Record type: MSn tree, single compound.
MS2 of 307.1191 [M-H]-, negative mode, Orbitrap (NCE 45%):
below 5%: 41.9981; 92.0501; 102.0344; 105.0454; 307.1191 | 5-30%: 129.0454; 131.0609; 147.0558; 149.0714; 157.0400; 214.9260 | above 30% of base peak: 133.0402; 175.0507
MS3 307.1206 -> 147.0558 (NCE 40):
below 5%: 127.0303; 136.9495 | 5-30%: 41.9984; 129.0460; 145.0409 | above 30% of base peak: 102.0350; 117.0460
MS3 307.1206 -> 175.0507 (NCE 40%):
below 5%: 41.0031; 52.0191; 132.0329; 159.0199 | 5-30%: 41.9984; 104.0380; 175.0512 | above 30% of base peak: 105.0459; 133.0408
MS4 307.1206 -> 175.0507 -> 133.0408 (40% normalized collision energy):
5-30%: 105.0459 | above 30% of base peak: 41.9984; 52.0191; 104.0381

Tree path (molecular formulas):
C17H15N4O2- -(C9H8N2O)-> C8H7N2O-
C17H15N4O2- -(C8H8N2)-> C9H7N2O2- -(C2H2O)-> C7H5N2O-
Question: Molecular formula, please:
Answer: C17H16N4O2
Question: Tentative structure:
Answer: CC(=O)Nc1ccc(NC(=O)c2cccc3ncn(C)c23)cc1
